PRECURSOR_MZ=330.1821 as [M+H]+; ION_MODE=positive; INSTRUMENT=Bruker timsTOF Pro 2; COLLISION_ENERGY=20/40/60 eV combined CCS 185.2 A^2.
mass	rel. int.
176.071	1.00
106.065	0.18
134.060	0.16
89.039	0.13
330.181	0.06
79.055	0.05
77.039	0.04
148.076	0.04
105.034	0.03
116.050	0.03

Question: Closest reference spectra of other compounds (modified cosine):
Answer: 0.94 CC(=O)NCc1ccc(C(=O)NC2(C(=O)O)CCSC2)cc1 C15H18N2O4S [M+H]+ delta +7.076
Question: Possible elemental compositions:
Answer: C16H28NO4P (-2.3 ppm), C18H23N3O3 (+2.7 ppm), C10H28ClN7OS (-5.0 ppm), C11H28N3O6P (+9.9 ppm); 35 CHNOPSFCl formulas within 10 ppm
Question: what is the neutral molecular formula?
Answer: C18H23N3O3
Question: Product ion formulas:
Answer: 176.071 C10H10NO2+, 134.060 C8H8NO+, 106.065 C7H8N+, 89.039 C7H5+, 79.055 C6H7+
Question: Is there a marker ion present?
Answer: 105.034 = benzoyl; 77.039 = phenyl
Question: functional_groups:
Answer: amide; lactam; benzene ring
Question: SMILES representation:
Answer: C=CCN1CCC(N(C)C(=O)c2ccc(CNC(C)=O)cc2)C1=O
